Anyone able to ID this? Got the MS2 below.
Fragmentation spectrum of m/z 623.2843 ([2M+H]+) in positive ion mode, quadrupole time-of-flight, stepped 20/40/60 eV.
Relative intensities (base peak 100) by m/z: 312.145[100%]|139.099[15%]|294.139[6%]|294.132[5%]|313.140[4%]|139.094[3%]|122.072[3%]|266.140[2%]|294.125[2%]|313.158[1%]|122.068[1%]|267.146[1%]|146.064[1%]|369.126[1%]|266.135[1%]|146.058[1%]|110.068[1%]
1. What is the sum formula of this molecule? C16H17N5O2
2. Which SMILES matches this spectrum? O=C1CC(C(=O)NCc2nnc3n2CCC3)c2ccccc2N1
